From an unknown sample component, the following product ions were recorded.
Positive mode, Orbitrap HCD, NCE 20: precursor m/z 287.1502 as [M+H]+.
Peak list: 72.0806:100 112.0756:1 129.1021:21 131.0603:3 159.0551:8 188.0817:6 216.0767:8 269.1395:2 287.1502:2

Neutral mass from [M+H]+: 287.1502 - 1.0073 = 286.1429 Da.
Tolerance 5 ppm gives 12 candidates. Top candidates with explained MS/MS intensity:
C15H18N4O2 -0.2 ppm, 100%
C7H20ClFN8O -1.2 ppm, 92%
C12H19FN4O3 -4.2 ppm, 82%
C10H18F4N4O +4.4 ppm, 82%
Top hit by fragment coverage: C15H18N4O2 [-0.2 ppm, RDBE 9]
Observed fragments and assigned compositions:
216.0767 C11H10N3O2+, loss of pyrrolidine (C4H9N)
188.0817 C10H10N3O+, loss of C5H9NO
159.0551 C9H7N2O+, loss of C6H12N2O
131.0603 C8H7N2+, loss of C7H12N2O2
129.1021 C6H13N2O+, loss of C9H6N2O
72.0806 C4H10N+, loss of C11H9N3O2
Everything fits O=C(Cc1ccc2[nH]ncc2c1)NCC(=O)N1CCCC1, a C15H18N4O2 molecule.
